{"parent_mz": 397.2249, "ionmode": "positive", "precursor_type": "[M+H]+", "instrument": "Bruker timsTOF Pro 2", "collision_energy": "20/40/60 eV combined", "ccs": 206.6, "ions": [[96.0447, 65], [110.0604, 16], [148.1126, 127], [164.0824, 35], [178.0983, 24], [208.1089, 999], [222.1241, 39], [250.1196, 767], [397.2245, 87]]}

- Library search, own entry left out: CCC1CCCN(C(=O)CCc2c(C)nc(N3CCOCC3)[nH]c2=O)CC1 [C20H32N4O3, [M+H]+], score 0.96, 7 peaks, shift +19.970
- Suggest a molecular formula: C22H28N4O3
- Fragment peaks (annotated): 250.1196 C12H16N3O3+; 208.1089 C10H14N3O2+; 148.1126 C10H14N+
- Compound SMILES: Cc1nc(N2CCOCC2)[nH]c(=O)c1CCC(=O)N1Cc2ccccc2CC1C
